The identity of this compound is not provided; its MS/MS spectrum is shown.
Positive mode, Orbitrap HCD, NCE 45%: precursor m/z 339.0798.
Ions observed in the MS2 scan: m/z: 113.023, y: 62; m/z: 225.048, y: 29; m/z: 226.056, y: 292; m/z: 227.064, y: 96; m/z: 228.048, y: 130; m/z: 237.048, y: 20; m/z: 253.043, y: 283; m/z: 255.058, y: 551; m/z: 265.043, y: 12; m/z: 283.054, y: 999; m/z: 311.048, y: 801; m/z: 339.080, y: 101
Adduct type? [M+H]+
Neutral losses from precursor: C2H4 (ethylene) to 311.048
Which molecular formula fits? C18H14N2O3S
Q: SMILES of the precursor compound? O=C(Nc1ccc(-c2nc3ccccc3s2)cc1)C1=COCCO1
